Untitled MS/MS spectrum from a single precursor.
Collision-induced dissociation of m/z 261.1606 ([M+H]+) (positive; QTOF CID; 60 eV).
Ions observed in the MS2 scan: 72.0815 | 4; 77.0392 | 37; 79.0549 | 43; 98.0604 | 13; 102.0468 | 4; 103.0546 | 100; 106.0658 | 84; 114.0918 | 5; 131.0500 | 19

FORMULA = C15H20N2O2
SMILES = CC(=O)NC(CC(=O)N1CCCC1)c1ccccc1
